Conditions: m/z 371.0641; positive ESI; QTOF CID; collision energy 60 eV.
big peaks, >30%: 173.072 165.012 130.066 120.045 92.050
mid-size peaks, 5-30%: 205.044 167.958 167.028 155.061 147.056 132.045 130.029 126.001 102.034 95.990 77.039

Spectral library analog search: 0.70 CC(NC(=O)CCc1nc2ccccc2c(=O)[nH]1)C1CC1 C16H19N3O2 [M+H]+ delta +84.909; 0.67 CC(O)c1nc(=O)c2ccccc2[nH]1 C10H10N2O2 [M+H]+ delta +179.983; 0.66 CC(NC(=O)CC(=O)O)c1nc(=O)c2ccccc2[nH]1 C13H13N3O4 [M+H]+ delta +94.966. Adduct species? [M+H]+. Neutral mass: 370.0558. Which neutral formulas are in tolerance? C8H21Cl2N4O6P (-2.0 ppm), C17H14N4O2S2 (+2.7 ppm), C13H20Cl2F4OS (+5.5 ppm), C14H10N8O3S (-7.7 ppm), C10H21ClF2N2O4S2 (-8.4 ppm); 180 CHNOPSFCl formulas within 10 ppm. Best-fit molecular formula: C17H14N4O2S2. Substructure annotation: thioether; benzene ring; thiophene; pyrimidine. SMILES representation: CC(Sc1nc2ccsc2c(=O)n1C)c1nc2ccccc2c(=O)[nH]1.
